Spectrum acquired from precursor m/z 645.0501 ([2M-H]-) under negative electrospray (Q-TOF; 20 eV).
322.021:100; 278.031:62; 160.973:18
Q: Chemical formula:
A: C14H13NO4S2
